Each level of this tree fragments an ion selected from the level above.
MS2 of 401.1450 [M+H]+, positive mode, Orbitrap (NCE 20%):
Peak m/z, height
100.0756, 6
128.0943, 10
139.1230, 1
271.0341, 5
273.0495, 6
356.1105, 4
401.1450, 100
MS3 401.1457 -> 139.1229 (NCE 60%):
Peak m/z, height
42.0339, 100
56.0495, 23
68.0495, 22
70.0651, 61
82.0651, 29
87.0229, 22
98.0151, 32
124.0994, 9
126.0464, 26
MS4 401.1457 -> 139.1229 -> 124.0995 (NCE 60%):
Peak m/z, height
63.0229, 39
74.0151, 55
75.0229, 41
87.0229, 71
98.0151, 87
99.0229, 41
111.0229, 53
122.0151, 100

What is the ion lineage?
C22H26ClN2OS+ -(C14H11ClOS)-> C8H15N2+ -(CH3)-> C7H12N2+
1. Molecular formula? C22H25ClN2OS
2. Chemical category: 1-benzothiopyrans
3. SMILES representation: OCCN1CCN(CCC=C2c3ccccc3Sc3ccc(Cl)cc32)CC1
4. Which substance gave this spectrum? Zuclopenthixol
